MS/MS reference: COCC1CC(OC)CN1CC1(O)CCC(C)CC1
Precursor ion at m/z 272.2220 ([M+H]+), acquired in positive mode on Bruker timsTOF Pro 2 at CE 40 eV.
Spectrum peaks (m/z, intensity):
{80.051|207, 81.071|278, 82.066|333, 94.066|141, 109.102|999, 114.092|704, 148.113|198, 158.118|392, 180.139|143, 190.160|326, 222.186|530, 254.213|837}
